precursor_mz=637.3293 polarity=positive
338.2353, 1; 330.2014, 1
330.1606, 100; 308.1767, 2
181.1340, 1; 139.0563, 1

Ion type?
[2M+Na]+
Anyone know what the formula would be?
C16H22FN3O2
Rings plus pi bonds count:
7
Which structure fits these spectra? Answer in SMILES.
COc1ccc(CNC(=O)N2CC(N)C3(CCC3)C2)cc1F
Compound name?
8-amino-N-[(3-fluoro-4-methoxyphenyl)methyl]-6-azaspiro[3.4]octane-6-carboxamide
Which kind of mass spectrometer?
Bruker timsTOF Pro 2
Energy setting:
40 eV
CCS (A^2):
246.3
